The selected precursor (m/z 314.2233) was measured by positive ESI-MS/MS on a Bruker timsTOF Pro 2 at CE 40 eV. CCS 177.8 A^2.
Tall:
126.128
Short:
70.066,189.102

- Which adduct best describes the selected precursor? [M+H]+
- Proposed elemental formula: C19H27N3O
- Going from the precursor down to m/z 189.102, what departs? C8H15N
- Which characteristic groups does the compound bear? tertiary amine; aniline nitrogen; benzene ring; piperidine
- Inferred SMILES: Cc1nc(-c2cccc(NC(C)C3CCN(C)CC3)c2)oc1C
